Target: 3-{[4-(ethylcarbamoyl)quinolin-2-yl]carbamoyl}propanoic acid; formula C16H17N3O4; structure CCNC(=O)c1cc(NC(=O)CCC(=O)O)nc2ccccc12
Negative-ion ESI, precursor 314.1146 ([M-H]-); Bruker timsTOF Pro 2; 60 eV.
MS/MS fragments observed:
  peak_mz    Height assignment
-----------------------------
 143.0612       100   C9H7N2-
 141.0454        16   C9H5N2-
 116.0503         8
  99.0084         7   C4H3O3-
 144.0449         3
 214.0980         3 C12H12N3O-
CCS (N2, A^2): 183.9
